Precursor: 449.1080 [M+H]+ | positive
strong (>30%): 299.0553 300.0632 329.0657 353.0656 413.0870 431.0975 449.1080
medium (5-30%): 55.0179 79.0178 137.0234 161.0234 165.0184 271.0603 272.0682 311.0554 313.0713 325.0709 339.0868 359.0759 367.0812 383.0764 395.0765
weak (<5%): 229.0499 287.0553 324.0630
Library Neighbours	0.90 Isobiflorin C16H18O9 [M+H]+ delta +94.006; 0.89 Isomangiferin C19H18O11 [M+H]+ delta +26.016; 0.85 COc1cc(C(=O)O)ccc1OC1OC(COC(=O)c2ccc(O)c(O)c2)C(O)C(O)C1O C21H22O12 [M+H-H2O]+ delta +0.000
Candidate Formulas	C21H20O11 (+0.4 ppm), C23H14F6N2O (-0.7 ppm), C12H20ClF3N8O3S (-2.8 ppm); 173 CHNOPSFCl formulas within 5 ppm
Formula	C21H20O11
Fragments	431.0975 C21H19O10+; 413.0870 C21H17O9+; 383.0764 C20H15O8+; 353.0656 C19H13O7+; 329.0657 C17H13O7+; 313.0713 C17H13O6+; 300.0632 C16H12O6+; 299.0553 C16H11O6+
Neutral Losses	H2O (water) to 431.0975, H4O2 (two waters) to 413.0870
Class	Flavonoid glycosides
Name	Orientin
Smiles	OC1C(c2c(O)cc(O)c3c(=O)cc(-c4ccc(O)c(O)c4)oc23)OC(CO)C(O)C1O
Instrument	Orbitrap ID-X, MSn scans merged into one pseudo-MS2
Collision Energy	NCE 20/30/40/60 merged
